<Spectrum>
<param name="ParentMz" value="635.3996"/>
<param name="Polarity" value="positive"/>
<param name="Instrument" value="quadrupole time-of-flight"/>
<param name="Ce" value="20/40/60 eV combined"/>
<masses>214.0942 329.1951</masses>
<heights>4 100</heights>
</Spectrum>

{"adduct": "[2M+Na]+", "formula": "C16H26N4O2"}
